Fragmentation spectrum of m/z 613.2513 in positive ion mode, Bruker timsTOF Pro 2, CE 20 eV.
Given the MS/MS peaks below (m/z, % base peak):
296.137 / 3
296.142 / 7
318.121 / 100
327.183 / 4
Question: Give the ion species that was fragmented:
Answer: [2M+Na]+
Question: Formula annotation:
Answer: C17H17N3O2
Question: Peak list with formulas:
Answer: 318.121 C17H17N3NaO2+
